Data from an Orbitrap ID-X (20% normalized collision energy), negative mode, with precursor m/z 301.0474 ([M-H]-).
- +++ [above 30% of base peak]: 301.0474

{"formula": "C15H14N2OS2", "precursor_ion": "C15H13N2OS2-", "smiles": "CCn1c(=S)[nH]c2scc(-c3ccc(C)cc3)c2c1=O"}
